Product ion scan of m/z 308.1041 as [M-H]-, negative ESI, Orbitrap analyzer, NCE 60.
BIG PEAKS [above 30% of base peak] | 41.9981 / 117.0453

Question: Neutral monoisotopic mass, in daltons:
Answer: 309.1113
Question: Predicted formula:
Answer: C17H15N3O3
Question: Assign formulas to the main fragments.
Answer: 117.0453 C7H5N2-, 41.9981 CNO-
Question: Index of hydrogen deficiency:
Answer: 12
